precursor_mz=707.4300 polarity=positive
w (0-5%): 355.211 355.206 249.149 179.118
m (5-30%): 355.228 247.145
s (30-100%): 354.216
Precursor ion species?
[2M+H]+
Give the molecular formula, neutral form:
C21H27N3O2
Interpreted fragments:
354.216 C21H28N3O2+, 247.145 C14H19N2O2+
Connectivity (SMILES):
c1ccc(C(C)C)c(NCC(=O)N(C)CC(=O)Nc2ccc(C)cc2)c1
Instrument:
Bruker timsTOF Pro 2
Which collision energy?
20 eV
CCS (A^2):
265.2
